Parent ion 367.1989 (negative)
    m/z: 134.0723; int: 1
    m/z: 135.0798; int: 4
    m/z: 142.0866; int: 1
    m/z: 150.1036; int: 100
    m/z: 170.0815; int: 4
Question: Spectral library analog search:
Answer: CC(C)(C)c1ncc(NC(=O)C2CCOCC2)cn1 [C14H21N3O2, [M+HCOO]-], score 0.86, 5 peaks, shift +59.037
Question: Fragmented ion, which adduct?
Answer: [M+HCOO]-
Question: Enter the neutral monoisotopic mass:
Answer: 322.2005
Question: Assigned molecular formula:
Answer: C16H26N4O3
Question: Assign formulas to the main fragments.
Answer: 170.0815 C8H12NO3-; 150.1036 C8H12N3-
Question: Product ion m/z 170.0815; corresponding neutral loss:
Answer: C9H15N3O2
Question: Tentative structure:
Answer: CC(C)(C)c1ncc(NC(=O)NCC2(CCO)CCOC2)cn1
Question: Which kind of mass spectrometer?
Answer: Bruker timsTOF Pro 2
Question: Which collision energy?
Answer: 40 eV
Question: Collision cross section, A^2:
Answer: 275.7
